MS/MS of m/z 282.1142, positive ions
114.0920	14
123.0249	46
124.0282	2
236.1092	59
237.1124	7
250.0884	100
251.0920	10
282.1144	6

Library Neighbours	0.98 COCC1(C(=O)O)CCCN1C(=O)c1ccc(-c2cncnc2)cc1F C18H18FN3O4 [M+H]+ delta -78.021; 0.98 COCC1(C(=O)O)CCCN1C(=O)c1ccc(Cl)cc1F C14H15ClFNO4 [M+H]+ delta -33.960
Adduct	[M+H]+
Neutral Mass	281.1063
Formula	C14H16FNO4
Name	1-(2-fluorobenzoyl)-2-(methoxymethyl)pyrrolidine-2-carboxylic acid
Smiles	COCC1(C(=O)O)CCCN1C(=O)c1ccccc1F
Instrument	Bruker timsTOF Pro 2
Collision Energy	20 eV
Ccs	155.5
